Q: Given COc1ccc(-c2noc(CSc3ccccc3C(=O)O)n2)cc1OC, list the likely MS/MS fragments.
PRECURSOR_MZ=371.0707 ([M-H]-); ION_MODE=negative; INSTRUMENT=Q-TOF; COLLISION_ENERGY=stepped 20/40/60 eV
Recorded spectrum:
109.012 [999] C6H5S-, 327.082 [156] C17H15N2O3S-, 219.077 [68] C11H11N2O3-, 164.018 [28]
CCS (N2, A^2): 191.2
